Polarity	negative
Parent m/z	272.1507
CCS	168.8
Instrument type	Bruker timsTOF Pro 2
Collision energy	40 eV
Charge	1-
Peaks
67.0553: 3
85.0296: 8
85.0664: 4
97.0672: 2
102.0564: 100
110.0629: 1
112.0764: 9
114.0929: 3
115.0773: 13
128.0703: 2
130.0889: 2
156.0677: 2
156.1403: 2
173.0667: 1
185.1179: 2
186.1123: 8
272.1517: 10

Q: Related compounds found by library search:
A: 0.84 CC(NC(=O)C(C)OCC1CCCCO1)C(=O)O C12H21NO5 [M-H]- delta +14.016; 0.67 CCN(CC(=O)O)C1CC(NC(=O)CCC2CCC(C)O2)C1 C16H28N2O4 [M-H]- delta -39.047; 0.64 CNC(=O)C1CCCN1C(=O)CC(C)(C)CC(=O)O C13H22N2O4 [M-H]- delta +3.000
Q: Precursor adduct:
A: [M-H]-
Q: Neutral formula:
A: C13H23NO5
Q: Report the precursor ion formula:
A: C13H22NO5-
Q: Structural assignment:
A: CC(OCC1CCCCO1)C(=O)NC(C)(C)C(=O)O
Q: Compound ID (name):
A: 2-methyl-2-{2-[(oxan-2-yl)methoxy]propanamido}propanoic acid
